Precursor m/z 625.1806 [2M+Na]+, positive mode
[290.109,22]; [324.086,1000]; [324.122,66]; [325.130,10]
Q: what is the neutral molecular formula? C11H18F3NO3S
Instrument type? Bruker timsTOF Pro 2
Which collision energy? 60 eV
CCS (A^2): 229.5
